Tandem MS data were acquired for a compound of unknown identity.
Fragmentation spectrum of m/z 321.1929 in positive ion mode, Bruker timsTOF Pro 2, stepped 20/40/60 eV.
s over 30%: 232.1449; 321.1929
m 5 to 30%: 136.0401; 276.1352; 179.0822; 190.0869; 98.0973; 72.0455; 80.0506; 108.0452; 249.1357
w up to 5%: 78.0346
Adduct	[M+H]+
Formula	C16H24N4O3
Smiles	O=c1cc(C(=O)N2CCN(C(=O)N(C)C)CC2(C)C)ccn1C
Name	N,N,3,3-tetramethyl-4-(1-methyl-2-oxo-1,2-dihydropyridine-4-carbonyl)piperazine-1-carboxamide
